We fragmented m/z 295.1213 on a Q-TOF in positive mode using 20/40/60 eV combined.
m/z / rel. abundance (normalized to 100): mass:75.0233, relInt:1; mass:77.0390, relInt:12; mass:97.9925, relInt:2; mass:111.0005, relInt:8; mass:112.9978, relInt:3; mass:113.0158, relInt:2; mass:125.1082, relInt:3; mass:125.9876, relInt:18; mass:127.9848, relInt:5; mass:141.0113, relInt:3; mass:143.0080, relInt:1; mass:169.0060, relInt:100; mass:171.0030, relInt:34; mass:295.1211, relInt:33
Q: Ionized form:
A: [M+H]+
Q: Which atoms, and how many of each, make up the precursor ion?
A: C15H20ClN2O2+
Q: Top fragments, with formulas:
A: 169.0060 C8H6ClO2+, 141.0113 C7H6ClO+, 125.9876 C6H3ClO+, 125.1082 C7H13N2+, 111.0005 C6H4Cl+, 77.0390 C6H5+
Q: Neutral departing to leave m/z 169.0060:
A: C7H14N2
Q: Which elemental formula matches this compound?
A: C15H19ClN2O2
Q: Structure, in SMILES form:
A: COc1ccc(C(=O)N2CC3CNCC3(C)C2)c(Cl)c1
